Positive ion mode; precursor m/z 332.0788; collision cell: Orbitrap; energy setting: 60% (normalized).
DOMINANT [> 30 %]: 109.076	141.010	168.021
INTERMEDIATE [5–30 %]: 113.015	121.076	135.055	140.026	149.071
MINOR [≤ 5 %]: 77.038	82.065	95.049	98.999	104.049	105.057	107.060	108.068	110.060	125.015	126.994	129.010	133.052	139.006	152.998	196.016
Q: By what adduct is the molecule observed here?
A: [M+H]+
Q: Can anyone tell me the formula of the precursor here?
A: C16H15ClN3O3+
Q: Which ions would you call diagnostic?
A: 77.038 = phenyl
Q: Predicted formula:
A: C16H14ClN3O3
Q: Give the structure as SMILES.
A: Cc1ccncc1NC(=O)CN1C(=O)COc2ccc(Cl)cc21
Q: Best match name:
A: 2-(6-chloro-3-oxo-2,3-dihydro-4H-1,4-benzoxazin-4-yl)-N-(4-methylpyridin-3-yl)acetamide
